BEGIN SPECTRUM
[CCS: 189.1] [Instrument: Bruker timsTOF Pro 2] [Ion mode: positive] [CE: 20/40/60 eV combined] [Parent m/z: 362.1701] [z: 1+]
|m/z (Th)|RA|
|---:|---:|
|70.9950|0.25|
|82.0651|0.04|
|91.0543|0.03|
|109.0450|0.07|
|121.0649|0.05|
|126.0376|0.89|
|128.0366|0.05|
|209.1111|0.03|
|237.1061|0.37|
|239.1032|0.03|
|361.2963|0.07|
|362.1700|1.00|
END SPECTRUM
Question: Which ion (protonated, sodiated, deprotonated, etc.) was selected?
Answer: [M+H]+
Question: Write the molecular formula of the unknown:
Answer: C19H24FN3OS
Question: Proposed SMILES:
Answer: CCc1nc(CN2CCC(C(=O)NCc3ccc(F)cc3)CC2)cs1
Question: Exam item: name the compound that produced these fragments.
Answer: 1-[(2-ethyl-1,3-thiazol-4-yl)methyl]-N-[(4-fluorophenyl)methyl]piperidine-4-carboxamide
